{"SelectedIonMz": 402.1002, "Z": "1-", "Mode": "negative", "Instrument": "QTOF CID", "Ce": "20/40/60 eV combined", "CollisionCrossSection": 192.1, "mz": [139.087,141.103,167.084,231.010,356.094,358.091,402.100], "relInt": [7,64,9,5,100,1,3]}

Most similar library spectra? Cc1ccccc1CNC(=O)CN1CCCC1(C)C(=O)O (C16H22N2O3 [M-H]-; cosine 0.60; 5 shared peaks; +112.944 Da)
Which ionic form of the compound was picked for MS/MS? [M+HCOO]-
Which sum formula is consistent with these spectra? C16H21Cl2N3O2
Assign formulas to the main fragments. 356.094 C16H20Cl2N3O2-, 141.103 C7H13N2O-, 139.087 C7H11N2O-
Connectivity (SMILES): N(C)C(=O)C1CCCC1NC(=O)NC(C)c1ccc(Cl)cc1Cl
